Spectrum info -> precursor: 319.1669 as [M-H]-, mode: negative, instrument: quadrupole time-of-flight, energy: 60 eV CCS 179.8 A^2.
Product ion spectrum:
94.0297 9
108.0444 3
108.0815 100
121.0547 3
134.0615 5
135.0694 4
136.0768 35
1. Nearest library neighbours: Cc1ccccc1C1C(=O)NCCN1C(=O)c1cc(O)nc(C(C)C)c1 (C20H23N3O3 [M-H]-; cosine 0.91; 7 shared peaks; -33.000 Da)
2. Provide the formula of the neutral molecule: C17H24N2O4
3. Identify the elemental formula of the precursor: C17H23N2O4-
4. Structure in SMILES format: CC(C)c1cc(C(=O)N2CCCCC2CCC(=O)O)cc(O)n1
